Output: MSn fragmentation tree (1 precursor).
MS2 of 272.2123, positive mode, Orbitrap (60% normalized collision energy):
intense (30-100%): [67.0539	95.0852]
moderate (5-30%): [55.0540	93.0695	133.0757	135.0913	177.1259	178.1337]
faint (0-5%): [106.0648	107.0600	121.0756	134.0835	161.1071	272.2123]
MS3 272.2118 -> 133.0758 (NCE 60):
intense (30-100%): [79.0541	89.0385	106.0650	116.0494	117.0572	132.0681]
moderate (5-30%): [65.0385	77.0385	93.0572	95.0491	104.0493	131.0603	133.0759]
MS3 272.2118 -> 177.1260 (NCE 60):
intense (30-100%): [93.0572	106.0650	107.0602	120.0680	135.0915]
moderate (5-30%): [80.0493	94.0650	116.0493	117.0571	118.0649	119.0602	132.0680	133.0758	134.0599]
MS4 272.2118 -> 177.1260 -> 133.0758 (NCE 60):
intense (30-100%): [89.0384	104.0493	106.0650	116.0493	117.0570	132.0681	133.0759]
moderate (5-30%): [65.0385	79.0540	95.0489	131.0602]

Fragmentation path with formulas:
C17H26N3+ -(C9H17N)-> C8H9N2+
C17H26N3+ -(C7H11)-> C10H15N3+ -(C2H6N)-> C8H9N2+
ADDUCT	[M+H]+
FORMULA	C17H25N3
SMILES	Nc1ccc(N2CCN(C3CC4CCC3C4)CC2)cc1
